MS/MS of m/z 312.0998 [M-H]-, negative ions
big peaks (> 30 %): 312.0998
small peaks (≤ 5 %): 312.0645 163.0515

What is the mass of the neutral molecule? 313.1063
Proposed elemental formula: C16H15N3O4
What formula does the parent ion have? C16H14N3O4-
Candidate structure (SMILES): [nH]1c(C)cc(C)c(C(=O)Nc2ccc3c(c2)NC(=O)CO3)c1=O
MS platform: Orbitrap ID-X
Energy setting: NCE 20%
